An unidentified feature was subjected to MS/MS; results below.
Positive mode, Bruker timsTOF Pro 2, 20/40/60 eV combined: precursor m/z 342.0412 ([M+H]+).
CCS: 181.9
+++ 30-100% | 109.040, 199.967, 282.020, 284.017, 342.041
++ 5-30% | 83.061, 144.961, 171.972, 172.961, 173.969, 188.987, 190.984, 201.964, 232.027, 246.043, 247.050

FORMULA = C14H13Cl2N3O3
SMILES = COC(=O)C(NC(=O)c1ccnn1C)c1ccc(Cl)cc1Cl
